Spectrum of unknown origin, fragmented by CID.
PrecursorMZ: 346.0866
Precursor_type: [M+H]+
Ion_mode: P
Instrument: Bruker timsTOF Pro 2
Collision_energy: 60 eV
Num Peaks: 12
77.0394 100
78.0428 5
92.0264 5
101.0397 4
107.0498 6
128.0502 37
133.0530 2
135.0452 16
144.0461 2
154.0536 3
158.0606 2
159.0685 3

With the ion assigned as [M+H]+, the free molecule has mass 346.0866 - 1.0073 = 345.0793.
Within 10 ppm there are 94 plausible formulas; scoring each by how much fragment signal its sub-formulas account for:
C11H10F3N7O3 -1.2 ppm, 100%
C14H9F2N7O2 +2.2 ppm, 100%
C16H15N3O4S +2.9 ppm, 100%
C16H15N3O4S and C11H10F3N7O3 explain the fragments about equally well. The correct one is C16H15N3O4S (+2.9 ppm, RDBE 11).
Product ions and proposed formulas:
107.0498 C7H7O+, loss of C9H9N3O3S
77.0394 C6H5+, loss of C10H11N3O4S; phenyl
For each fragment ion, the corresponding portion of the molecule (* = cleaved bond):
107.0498 *c1ccc(OC)cc1
77.0394 *c1ccccc1
Record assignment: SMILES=COc1ccc(-c2nc(CNS(=O)(=O)c3ccccc3)no2)cc1; formula=C16H15N3O4S
